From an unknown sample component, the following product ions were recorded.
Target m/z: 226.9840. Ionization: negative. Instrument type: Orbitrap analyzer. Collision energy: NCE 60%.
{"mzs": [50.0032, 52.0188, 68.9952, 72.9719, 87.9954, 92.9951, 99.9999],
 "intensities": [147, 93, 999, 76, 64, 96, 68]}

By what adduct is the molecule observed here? [M-H]-
How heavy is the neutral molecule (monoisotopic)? 227.9913
Precursor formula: C6H3ClF3N2O2-
What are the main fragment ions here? 68.9952 CF3-
Give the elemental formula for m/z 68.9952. CF3-
What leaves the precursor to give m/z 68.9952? C5H3ClN2O2
What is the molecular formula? C6H4ClF3N2O2
Anyone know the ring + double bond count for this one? 4
Moieties: carboxylic acid; pyrazole; trifluoromethyl; aryl chloride
Propose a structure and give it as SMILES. Cn1nc(C(=O)O)c(Cl)c1C(F)(F)F
